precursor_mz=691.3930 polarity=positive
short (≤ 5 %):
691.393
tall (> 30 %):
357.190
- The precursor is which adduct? [2M+Na]+
- Write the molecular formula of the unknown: C17H26N4O3
- Instrument: Bruker timsTOF Pro 2
- Collision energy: stepped 20/40/60 eV
- Collision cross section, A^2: 268.1
